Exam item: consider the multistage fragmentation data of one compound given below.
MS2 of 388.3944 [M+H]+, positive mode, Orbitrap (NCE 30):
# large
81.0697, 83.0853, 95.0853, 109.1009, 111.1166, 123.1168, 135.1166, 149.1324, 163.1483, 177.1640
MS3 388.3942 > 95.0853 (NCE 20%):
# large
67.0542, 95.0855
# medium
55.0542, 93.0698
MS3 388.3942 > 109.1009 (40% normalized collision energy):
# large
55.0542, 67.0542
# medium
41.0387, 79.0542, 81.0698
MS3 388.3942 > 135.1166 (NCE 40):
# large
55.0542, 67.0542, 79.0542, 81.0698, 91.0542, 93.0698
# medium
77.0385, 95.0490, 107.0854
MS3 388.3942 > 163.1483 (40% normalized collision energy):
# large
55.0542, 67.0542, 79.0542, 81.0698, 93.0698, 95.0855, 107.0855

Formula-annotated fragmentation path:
C27H50N+ -(C20H39N)-> C7H11+
C27H50N+ -(C19H37N)-> C8H13+
C27H50N+ -(C17H35N)-> C10H15+
C27H50N+ -(C15H31N)-> C12H19+
So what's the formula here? C27H49N. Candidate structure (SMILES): CC12CCC(N)CC1CCC1C2CCC2(C)C(C(C)CCCC(C)C)CCC12.
